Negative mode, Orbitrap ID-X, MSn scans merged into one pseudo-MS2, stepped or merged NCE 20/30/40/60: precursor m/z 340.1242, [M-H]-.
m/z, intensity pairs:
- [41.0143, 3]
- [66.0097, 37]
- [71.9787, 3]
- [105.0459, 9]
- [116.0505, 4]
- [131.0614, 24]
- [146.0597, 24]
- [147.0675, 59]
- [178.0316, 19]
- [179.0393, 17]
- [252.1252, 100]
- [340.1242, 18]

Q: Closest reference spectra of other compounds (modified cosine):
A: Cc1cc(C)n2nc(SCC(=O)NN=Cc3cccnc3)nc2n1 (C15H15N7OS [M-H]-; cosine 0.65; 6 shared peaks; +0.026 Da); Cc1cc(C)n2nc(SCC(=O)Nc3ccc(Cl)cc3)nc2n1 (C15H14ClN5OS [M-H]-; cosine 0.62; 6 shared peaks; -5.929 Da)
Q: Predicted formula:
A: C17H19N5OS
Q: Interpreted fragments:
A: 179.0393 C7H7N4S-; 178.0316 C7H6N4S-; 147.0675 C7H7N4-; 146.0597 C7H6N4-; 116.0505 C8H6N-
Q: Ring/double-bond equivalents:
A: 11
Q: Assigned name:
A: 2-[(5,7-dimethyl[1,2,4]triazolo[1,5-a]pyrimidin-2-yl)sulfanyl]-N-(4-methylphenyl)propanamide
Q: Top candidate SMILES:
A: Cc1ccc(NC(=O)C(C)Sc2nc3nc(C)cc(C)n3n2)cc1
